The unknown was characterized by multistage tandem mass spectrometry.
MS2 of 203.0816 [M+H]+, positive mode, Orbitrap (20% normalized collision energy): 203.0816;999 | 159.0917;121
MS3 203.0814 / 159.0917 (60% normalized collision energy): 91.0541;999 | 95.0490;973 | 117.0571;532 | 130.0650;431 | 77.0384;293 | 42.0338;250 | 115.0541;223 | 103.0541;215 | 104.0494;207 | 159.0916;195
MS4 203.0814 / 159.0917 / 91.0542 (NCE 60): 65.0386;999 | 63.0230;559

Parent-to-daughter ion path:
C11H11N2O2+, minus CO2 gives C10H11N2+
{"formula": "C11H10N2O2", "name": "4-(4-methyl-1H-pyrazol-1-yl)benzoic acid", "smiles": "Cc1cnn(-c2ccc(C(=O)O)cc2)c1"}
